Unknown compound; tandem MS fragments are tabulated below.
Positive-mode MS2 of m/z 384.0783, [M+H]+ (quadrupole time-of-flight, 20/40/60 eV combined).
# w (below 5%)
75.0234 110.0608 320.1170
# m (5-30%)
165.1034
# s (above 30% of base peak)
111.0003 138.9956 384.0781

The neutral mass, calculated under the [M+H]+ assumption, is 384.0783 - 1.0073 = 383.0710 Da.
Formula: C16H18ClN3O4S, +1.0 ppm, RDBE 9 (one of 170 candidates at 10 ppm).
The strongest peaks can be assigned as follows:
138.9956 C5H3N2OS+, loss of C11H16ClNO3
111.0003 C6H4Cl+, loss of C10H15N3O4S
110.0608 C6H8NO+, loss of C10H11ClN2O3S
Solution: 1-(3-chlorobenzoyl)-N-[(3-ethyl-1,2-oxazol-5-yl)methyl]azetidine-3-sulfonamide (C16H18ClN3O4S), SMILES CCc1cc(CNS(=O)(=O)C2CN(C(=O)c3cccc(Cl)c3)C2)on1.
Be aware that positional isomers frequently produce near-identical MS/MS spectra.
